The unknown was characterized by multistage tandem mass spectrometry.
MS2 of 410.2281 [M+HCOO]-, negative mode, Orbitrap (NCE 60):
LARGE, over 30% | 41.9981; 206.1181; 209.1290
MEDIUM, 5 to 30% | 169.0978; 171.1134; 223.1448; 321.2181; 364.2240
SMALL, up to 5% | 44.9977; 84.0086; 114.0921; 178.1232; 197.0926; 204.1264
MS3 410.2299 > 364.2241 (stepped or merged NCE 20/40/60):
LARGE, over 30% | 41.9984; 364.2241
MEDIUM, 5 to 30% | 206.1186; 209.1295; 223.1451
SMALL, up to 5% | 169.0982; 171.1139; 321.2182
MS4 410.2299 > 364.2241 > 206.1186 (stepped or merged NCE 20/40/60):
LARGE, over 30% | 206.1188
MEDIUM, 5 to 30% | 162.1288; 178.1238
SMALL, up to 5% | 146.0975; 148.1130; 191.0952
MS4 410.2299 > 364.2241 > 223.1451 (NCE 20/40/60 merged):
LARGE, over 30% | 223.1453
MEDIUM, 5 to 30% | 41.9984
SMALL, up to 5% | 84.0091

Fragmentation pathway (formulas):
C20H32N3O6- -(CH2O2)-> C19H30N3O4- -(C7H14N2O2)-> C12H16NO2-
C20H32N3O6- -(CH2O2)-> C19H30N3O4- -(C7H11NO2)-> C12H19N2O2-
formula	C19H31N3O4
smiles	CC1CC(C)(C)CC2(C1)NC(=O)N(CC(=O)NC(C)(CO)C1CC1)C2=O
